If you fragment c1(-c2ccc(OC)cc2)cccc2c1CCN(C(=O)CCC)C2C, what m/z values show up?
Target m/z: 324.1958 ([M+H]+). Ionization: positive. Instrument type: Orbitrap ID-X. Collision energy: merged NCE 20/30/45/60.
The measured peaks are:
+++ [over 30%]: 324.1958 / 211.1118 / 254.1537 / 209.0961. ++ [5 to 30%]: 194.0727 / 208.0885 / 237.1272 / 196.0884 / 179.0857 / 193.0650 / 207.0808 / 222.1040 / 165.0702 / 71.0490. + [up to 5%]: 177.0701 / 178.0780 / 195.0805 / 43.0542 / 88.0756 / 41.0386.
